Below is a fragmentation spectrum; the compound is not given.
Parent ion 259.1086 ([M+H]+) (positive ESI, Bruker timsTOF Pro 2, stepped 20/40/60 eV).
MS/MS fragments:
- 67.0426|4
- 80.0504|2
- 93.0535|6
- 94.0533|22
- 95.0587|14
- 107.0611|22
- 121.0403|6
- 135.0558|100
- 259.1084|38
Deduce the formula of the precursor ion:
C14H15N2O3+
Deduce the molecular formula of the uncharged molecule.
C14H14N2O3
Rings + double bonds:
9
Annotation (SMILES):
COc1ccc(OCC(=O)Nc2cccnc2)cc1
